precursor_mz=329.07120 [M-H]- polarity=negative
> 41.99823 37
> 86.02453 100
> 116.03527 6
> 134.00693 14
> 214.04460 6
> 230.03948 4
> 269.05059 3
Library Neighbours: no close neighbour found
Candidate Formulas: C15H14N4O3S (-0.6 ppm), C11H18F3N2O2PS (+1.8 ppm), C10H14F4N4O2S (+3.4 ppm), C10H18O12 (-4.1 ppm); 42 CHNOPSFCl formulas within 5 ppm
Formula: C15H14N4O3S
Fragments: 134.00693 C7H4NS-, 86.02453 C3H4NO2-, 41.99823 CNO-
Groups: amide, alcohol, benzene ring, thiazole
Smiles: c1cnc(C(=O)NC(CO)CO)c(-c2nc3ccccc3s2)n1
Instrument: Orbitrap ID-X
Collision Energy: NCE 30%
